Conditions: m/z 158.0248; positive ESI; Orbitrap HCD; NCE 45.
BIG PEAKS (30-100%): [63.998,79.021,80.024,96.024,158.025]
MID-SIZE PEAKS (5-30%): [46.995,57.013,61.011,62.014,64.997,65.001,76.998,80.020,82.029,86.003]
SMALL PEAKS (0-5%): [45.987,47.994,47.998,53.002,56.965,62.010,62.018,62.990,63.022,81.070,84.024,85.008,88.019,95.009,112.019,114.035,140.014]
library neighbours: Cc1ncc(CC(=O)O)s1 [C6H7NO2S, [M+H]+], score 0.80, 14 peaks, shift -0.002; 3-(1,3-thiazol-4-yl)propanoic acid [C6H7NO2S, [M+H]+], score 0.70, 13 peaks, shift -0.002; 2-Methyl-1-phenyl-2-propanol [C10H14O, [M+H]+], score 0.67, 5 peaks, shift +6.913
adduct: [M+H]+
neutral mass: 157.0175
formula: C6H4FNO3
neutral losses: CO2 (carbon dioxide) to 114.035
smiles: O=C(O)c1c[nH]cc(F)c1=O
